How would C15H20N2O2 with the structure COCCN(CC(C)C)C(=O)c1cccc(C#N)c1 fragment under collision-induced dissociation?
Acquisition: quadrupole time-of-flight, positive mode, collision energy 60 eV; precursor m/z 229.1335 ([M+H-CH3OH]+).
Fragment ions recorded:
strong (>30%): 102.035
medium (5-30%): 75.023 74.016 76.018
weak (<5%): 76.031 77.039
